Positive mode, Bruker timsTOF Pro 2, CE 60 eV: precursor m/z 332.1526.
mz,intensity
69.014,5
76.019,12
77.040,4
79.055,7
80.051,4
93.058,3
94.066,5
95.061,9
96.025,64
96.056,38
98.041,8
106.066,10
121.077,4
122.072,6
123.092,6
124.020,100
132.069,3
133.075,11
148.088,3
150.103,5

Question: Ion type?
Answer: [M+H]+
Question: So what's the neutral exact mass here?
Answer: 331.1445
Question: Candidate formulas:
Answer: C16H18FN5O2 (+2.6 ppm), C13H24F3NO3S (+7.3 ppm), C10H23ClFN5O4 (+9.3 ppm); 45 CHNOPSFCl formulas within 10 ppm
Question: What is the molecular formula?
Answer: C16H18FN5O2
Question: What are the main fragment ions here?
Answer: 133.075 C8H9N2+; 124.020 C6H3FNO+; 96.025 C5H3FN+
Question: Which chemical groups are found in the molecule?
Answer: amide, pyridine, piperidine, pyrazole, aryl fluoride
Question: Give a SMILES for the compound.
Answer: n1ccc(C(=O)N2CCCC(c3n[nH]cc3NC(C)=O)C2)c(F)c1
